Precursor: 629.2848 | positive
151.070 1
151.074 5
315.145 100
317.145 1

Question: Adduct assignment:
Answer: [2M+H]+
Question: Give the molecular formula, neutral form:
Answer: C16H18N4O3
Question: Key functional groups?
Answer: methoxy; benzene ring; pyrazole
Question: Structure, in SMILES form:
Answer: CCc1cc(-c2nc(Cc3ccc(OC)c(OC)c3)no2)n[nH]1
Question: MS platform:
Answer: Bruker timsTOF Pro 2
Question: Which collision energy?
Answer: 20 eV
Question: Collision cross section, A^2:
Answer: 247.9
